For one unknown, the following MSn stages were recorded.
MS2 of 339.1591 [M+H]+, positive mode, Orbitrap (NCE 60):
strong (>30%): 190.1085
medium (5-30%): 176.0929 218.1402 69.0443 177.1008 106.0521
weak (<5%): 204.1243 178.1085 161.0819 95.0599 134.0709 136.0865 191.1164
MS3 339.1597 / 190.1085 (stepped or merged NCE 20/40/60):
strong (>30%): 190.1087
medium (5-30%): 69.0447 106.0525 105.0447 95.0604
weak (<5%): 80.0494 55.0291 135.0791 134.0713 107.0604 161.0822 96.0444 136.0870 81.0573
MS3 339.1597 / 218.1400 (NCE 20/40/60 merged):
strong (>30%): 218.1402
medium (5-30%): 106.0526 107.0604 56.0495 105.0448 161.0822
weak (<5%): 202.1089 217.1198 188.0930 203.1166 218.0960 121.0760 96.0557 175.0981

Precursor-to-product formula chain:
C14H23N6O2S+, minus C5H11NO2S gives C9H12N5+
C14H23N6O2S+, minus C3H7NO2S gives C11H16N5+
formula	C14H22N6O2S
smiles	CCS(=O)(=O)N1CCN(c2nnc(-c3cccn3C)n2C)CC1
